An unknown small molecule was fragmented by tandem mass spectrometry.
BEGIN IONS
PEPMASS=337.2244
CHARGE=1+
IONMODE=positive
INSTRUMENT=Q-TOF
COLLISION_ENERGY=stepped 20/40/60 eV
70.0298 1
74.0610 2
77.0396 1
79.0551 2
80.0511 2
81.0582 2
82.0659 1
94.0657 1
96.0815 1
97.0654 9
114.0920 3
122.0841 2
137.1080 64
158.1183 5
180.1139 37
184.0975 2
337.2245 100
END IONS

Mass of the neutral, [M+H]+ basis: 337.2244 - 1.0073 = 336.2171 Da
My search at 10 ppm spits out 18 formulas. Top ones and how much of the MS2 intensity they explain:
C14H29FN4O4 -0.5 ppm, 98%
C17H28N4O3 +2.9 ppm, 100%
C15H25FN8 -4.5 ppm, 94%
C17H28F4N2 -5.2 ppm, 82%
C10H25FN10O2 +7.5 ppm, 99%
Tied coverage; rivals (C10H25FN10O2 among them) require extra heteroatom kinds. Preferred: C17H28N4O3, +2.9 ppm, RDBE 6.
Fragments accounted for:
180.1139 C9H14N3O+, loss of C8H15NO2
158.1183 C8H16NO2+, loss of C9H13N3O
137.1080 C8H13N2+, loss of C9H16N2O3
114.0920 C6H12NO+, loss of C11H17N3O2
97.0654 C6H9O+, loss of C11H20N4O2
Suggested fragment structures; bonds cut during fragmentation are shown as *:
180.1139 *C(=O)NCCc1c(C)nn(C)c1C
158.1183 *N1CCOC2(CCCOC2)C1
137.1080 *CCc1c(C)nn(C)c1C
97.0654 *CC1(*)CCCOC1
So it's Cc1nn(C)c(C)c1CCNC(=O)N1CCOC2(CCCOC2)C1, which fits C17H28N4O3.
